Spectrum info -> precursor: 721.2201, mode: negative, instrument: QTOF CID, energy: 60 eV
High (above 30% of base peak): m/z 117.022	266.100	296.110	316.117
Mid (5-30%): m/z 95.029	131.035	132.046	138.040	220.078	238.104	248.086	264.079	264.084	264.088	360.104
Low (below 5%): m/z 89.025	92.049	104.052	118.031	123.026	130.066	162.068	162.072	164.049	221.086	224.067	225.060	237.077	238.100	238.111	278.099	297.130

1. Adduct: [2M-H]-
2. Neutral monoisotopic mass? 361.1126
3. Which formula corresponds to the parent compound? C19H17F2NO4
4. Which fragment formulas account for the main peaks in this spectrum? 296.110 C18H15FNO2-, 220.078 C12H11FNO2-, 132.046 C8H6NO-, 117.022 C7H3NO-, 95.029 C6H4F-
5. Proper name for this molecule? rac-3-fluoro-4-({[(2R,3S)-2-(4-fluorophenyl)oxolan-3-yl]methyl}carbamoyl)benzoic acid
6. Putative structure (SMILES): O=C(O)c1ccc(C(=O)NCC2CCOC2c2ccc(F)cc2)c(F)c1
